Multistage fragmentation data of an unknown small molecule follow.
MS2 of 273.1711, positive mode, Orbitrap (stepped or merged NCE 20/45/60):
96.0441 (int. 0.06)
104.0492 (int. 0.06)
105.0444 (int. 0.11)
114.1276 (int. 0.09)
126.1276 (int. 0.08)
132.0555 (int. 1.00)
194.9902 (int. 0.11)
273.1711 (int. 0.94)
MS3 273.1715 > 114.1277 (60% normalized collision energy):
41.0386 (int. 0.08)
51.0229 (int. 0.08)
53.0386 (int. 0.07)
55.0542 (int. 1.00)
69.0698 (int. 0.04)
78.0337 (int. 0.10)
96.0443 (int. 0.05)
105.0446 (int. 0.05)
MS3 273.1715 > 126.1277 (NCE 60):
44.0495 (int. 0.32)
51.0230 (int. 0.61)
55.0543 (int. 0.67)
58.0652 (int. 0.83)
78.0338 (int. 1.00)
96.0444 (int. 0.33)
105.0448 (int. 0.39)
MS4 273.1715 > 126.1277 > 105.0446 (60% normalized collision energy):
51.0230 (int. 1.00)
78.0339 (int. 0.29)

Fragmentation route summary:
C15H21N4O+ -(C8H5N3O)-> C7H16N+
C15H21N4O+ -(C7H5N3O)-> C8H16N+
adduct	[M+H]+
formula	C15H20N4O
name	1-(azocan-1-yl)-2-{1H-pyrazolo[3,4-b]pyridin-1-yl}ethan-1-one
smiles	O=C(Cn1ncc2cccnc21)N1CCCCCCC1
